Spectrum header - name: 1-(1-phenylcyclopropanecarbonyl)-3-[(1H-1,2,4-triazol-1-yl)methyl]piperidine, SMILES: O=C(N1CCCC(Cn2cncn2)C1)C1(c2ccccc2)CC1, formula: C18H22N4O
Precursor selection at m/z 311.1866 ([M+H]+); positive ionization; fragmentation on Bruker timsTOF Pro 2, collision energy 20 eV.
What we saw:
strong (>30%): 117.0707 [C9H9+] 145.0657 [C10H9O+] 311.1875 [C18H23N4O+]
medium (5-30%): 242.1547 [C16H20NO+]
weak (<5%): 115.0551 [C9H7+]
